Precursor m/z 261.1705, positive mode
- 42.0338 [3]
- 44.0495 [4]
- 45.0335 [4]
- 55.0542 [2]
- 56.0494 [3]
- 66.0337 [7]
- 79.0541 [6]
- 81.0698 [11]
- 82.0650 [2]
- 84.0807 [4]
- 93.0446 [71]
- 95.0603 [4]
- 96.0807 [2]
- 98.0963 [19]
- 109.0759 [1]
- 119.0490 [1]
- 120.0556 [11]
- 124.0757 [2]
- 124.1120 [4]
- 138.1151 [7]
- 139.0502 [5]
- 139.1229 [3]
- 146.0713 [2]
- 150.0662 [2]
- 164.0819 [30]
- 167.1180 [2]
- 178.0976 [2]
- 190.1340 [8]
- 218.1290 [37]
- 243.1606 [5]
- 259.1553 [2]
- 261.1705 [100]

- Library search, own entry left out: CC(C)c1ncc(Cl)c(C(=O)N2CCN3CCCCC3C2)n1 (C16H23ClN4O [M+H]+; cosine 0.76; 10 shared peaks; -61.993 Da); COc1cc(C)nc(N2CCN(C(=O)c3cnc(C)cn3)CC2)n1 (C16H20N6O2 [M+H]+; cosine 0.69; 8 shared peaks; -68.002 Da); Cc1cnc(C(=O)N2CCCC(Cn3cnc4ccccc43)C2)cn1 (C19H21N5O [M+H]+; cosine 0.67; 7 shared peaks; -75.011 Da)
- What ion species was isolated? [M+H]+
- What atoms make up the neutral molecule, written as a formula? C14H20N4O
- Composition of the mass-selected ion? C14H21N4O+
- SMILES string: Cc1nccc(C(=O)N2CCN3CCCCC3C2)n1
- MS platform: Orbitrap ID-X
- CE: merged NCE 20/45/60
